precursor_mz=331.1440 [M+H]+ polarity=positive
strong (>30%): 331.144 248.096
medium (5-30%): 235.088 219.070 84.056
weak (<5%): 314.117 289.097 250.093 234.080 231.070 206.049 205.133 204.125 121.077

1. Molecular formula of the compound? C16H19ClN6
2. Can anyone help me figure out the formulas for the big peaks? 314.117 C16H17ClN5+, 248.096 C13H15ClN3+, 235.088 C12H14ClN3+, 219.070 C12H12ClN2+, 84.056 C3H6N3+
3. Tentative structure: n1cnn(C)c1CNc1cnn(-c2ccccc2Cl)c1C(C)C
4. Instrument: Bruker timsTOF Pro 2
5. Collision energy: 20 eV
6. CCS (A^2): 178.0
